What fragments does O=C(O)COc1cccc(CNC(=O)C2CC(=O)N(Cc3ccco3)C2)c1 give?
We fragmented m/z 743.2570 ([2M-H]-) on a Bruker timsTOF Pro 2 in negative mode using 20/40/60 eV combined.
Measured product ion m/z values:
- 371.1265 100 = C19H19N2O6-
- 313.1201 57 = C17H17N2O4-
- 743.2542 6
- 204.0659 6 = C11H10NO3-
- 218.0823 3 = C12H12NO3-
CCS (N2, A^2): 252.0
